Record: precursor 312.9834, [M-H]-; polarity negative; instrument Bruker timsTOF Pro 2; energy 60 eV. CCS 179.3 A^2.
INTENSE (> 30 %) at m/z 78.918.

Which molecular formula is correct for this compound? C11H11BrN2O4. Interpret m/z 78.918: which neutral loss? C11H10N2O4. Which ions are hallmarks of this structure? 78.918 = bromide. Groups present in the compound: carboxylic acid, amide, pyridine, morpholine, aryl bromide. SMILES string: O=C(O)C1CN(C(=O)c2ccc(Br)cn2)CCO1.
